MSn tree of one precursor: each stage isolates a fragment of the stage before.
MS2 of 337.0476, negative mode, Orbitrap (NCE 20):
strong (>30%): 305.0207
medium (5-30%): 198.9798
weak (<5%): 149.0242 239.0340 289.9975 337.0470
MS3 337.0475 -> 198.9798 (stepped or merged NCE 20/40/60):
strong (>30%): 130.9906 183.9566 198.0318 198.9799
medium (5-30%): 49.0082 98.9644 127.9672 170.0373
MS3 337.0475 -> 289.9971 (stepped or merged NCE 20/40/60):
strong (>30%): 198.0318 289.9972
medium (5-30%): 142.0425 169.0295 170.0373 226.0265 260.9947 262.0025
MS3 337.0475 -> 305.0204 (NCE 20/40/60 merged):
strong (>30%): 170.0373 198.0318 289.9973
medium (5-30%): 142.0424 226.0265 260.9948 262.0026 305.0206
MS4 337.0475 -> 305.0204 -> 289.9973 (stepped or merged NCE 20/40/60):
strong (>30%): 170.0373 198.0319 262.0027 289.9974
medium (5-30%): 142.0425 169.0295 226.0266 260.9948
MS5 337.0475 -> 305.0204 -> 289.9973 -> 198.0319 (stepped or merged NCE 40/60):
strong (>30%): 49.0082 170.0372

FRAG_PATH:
C16H14ClO6- -(C8H10O2)-> C8H4ClO4-
C16H14ClO6- -(C2H7O)-> C14H7ClO5-
C16H14ClO6- -(CH4O)-> C15H10ClO5- -(CH3)-> C14H7ClO5-
1. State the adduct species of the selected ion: [M-H]-
2. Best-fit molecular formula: C16H15ClO6
3. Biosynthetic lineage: Polyketides > Phloroglucinols
4. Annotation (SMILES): COc1cc(O)c(C(=O)c2c(C)cc(O)cc2OC)c(O)c1Cl
5. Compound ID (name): Griseophenone B
6. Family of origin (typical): Trichocomaceae
